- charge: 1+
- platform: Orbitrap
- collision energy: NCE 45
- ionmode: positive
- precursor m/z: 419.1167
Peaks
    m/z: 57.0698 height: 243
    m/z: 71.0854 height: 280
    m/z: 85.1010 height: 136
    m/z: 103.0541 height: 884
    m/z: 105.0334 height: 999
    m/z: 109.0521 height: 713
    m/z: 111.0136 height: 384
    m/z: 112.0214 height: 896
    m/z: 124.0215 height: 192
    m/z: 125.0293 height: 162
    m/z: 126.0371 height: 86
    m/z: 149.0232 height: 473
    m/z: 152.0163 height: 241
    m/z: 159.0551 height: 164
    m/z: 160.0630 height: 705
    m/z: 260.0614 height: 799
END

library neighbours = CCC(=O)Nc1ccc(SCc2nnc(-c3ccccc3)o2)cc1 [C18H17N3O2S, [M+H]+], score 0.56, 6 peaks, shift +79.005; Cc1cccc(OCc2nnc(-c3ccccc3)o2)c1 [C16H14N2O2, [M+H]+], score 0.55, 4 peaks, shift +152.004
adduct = [M+H]+
formula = C22H18N4O3S
fragments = 260.0614 C13H12N2O2S+; 160.0630 C9H8N2O+; 112.0214 C5H6NS+; 109.0521 C6H7NO+; 105.0334 C7H5O+
smiles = c1cc(SCC(=O)Nc2ccc(OCc3nnc(-c4ccccc4)o3)cc2)ccn1
name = N-{4-[(5-PHENYL-1,3,4-OXADIAZOL-2-YL)METHOXY]PHENYL}-2-(PYRIDIN-4-YLSULFANYL)ACETAMIDE
